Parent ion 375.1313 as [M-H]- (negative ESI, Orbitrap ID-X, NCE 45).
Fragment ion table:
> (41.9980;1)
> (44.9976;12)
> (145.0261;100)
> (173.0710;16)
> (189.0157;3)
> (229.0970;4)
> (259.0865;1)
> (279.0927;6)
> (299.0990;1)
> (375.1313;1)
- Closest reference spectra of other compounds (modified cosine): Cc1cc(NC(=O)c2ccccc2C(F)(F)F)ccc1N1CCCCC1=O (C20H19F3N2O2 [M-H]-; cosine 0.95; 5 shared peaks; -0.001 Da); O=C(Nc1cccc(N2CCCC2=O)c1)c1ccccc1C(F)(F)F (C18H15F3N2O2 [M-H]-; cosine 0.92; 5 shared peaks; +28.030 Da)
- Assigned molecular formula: C20H19F3N2O2
- What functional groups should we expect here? amide; benzene ring; trifluoromethyl
- Elucidated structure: CCC(=O)N1CCCc2ccc(NC(=O)c3ccccc3C(F)(F)F)cc21
